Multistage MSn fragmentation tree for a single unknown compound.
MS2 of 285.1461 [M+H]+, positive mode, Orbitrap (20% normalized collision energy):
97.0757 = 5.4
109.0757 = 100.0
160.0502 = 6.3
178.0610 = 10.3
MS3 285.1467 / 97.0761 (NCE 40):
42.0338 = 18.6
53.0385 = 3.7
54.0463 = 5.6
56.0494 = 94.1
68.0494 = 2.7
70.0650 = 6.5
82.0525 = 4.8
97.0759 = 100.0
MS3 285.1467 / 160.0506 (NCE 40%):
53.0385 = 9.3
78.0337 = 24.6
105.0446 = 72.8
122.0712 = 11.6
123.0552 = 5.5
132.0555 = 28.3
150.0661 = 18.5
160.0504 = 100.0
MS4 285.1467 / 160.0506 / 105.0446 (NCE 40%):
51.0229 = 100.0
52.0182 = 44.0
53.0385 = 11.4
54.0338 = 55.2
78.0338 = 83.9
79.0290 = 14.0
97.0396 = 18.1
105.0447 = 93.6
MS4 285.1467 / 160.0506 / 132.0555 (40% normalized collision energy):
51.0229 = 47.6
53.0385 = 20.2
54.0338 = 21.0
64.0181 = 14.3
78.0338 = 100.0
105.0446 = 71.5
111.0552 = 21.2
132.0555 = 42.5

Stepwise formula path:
C14H17N6O+, minus C9H8N4O gives C5H9N2+
C14H17N6O+, minus C6H11N3 gives C8H6N3O+, minus C2HNO gives C6H5N2+
C14H17N6O+, minus C6H11N3 gives C8H6N3O+, minus CO gives C7H6N3+
{"formula": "C14H16N6O", "smiles": "Cc1ccn2ncc(C(=O)NCc3cnn(C)c3C)c2n1"}
